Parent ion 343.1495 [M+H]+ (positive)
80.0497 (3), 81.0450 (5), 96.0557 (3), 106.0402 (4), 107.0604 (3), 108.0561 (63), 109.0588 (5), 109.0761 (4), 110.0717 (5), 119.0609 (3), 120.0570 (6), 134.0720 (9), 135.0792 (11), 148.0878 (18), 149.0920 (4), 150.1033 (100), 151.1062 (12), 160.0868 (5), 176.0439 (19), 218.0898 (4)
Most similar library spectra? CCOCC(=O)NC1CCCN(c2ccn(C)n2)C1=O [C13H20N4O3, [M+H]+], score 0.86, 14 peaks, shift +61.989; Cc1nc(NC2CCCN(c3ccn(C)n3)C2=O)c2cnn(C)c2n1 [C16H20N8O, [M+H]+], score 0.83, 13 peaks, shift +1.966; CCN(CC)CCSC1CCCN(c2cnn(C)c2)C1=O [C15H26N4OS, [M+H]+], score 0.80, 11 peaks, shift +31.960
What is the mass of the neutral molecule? 342.1416
Molecular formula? C14H17F3N6O
Structure, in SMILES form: Cn1ccc(N2CCCC(Nc3ccn(CC(F)(F)F)n3)C2=O)n1
Instrument: Bruker timsTOF Pro 2
Collision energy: 60 eV
CCS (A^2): 173.0
